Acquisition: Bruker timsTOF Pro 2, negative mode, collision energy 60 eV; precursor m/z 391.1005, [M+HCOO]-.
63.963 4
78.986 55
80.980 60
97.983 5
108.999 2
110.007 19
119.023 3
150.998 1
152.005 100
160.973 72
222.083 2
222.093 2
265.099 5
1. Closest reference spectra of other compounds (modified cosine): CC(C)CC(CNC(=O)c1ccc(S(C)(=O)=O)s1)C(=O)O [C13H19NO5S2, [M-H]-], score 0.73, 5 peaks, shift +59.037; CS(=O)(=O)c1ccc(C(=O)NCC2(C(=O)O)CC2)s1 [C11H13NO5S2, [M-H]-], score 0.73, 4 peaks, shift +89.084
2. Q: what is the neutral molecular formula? C14H22N2O4S2
3. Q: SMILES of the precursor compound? COCC1(CNC(=O)NCc2ccc(S(C)(=O)=O)s2)CCC1
